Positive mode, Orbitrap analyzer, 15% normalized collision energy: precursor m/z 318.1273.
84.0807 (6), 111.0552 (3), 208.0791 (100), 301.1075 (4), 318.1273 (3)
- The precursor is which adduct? [M+H]+
- Formulas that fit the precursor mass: C14H13F2N7 (-0.1 ppm), C10H18F3N3O5 (+0.5 ppm), C16H19N3O2S (+0.7 ppm), C15H21ClFNO3 (+2.0 ppm), C11H14F3N7O (-3.7 ppm); 24 CHNOPSFCl formulas within 5 ppm
- Formula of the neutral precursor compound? C16H19N3O2S
- Which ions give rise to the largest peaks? 208.0791 C11H14NOS+, 111.0552 C5H7N2O+, 84.0807 C5H10N+
- Any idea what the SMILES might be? c1sccc1CC(=O)N1CCCC(Oc2ccnc(C)n2)C1
